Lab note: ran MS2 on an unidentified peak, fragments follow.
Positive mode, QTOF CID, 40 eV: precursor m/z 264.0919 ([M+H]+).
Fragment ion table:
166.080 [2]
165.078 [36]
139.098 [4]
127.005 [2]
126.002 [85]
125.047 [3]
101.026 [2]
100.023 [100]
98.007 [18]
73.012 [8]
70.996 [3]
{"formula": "C11H13N5OS", "groups": "amide; thiazole", "smiles": "Cc1ncsc1C(=O)Nc1nnc(C)n1C1CC1"}
